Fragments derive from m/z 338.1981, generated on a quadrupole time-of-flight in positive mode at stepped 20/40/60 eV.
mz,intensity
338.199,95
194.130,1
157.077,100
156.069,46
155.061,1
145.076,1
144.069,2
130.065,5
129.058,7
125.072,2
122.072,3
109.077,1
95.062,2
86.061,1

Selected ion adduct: [M+H]+. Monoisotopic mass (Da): 337.1903. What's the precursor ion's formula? C19H24N5O+. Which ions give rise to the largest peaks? 157.077 C10H9N2+; 156.069 C10H8N2+; 130.065 C9H8N+; 129.058 C9H7N+; 122.072 C6H8N3+. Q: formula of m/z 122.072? C6H8N3+. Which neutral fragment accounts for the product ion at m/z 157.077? C9H15N3O. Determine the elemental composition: C19H23N5O. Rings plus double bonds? 11. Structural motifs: tertiary amine, benzene ring, pyridine, morpholine, pyrazole. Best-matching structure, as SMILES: CN1CCOC(CNc2ccnc3ccccc23)C1c1ccnn1C.
